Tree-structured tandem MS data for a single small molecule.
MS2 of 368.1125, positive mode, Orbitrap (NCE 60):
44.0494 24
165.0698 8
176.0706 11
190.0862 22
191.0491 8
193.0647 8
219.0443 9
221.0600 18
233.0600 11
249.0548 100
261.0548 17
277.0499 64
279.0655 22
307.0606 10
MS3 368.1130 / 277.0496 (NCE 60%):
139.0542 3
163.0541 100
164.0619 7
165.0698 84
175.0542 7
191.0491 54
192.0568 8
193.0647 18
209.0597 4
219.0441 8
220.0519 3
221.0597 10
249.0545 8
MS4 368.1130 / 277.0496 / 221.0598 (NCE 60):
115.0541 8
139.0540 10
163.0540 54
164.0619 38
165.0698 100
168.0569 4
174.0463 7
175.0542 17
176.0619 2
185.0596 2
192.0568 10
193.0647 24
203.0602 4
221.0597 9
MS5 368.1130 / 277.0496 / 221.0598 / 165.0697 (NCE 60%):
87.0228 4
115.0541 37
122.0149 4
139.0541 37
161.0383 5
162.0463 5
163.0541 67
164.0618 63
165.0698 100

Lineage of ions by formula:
C20H18NO6+, minus C3H9NO2 gives C17H9O4+, minus C2O2 gives C15H9O2+, minus C2O2 gives C13H9+
Q: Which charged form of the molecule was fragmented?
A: [M+H]+
Q: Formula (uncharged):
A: C20H17NO6
Q: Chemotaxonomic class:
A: Alkaloids and derivatives > Phthalide isoquinolines
Q: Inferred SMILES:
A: CN1CCc2cc3c(cc2C1C1OC(=O)c2c1ccc1c2OCO1)OCO3
Q: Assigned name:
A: bicuculline
